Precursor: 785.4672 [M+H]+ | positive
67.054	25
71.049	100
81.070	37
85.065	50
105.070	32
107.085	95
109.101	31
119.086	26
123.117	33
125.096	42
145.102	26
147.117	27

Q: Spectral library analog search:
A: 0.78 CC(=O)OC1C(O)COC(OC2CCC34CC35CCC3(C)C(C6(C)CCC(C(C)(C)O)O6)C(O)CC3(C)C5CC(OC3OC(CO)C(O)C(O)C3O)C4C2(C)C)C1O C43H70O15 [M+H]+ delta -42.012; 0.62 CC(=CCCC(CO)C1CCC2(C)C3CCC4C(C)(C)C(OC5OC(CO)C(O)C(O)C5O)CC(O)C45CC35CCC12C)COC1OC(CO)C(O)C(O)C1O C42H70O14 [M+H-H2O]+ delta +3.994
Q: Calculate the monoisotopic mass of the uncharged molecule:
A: 784.4609
Q: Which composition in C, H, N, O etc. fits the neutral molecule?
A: C41H68O14
Q: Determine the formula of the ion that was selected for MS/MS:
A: C41H69O14+
Q: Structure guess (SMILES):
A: CC(C)(O)C1CCC(C)(C2C(O)CC3(C)C4CC(O)C5C(C)(C)C(OC6OCC(O)C(O)C6OC6OC(CO)C(O)C(O)C6O)CCC56CC46CCC23C)O1
Q: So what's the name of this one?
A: Astragaloside III
Q: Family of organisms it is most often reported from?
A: Fabaceae
Q: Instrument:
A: Orbitrap ID-X
Q: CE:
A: NCE 60%
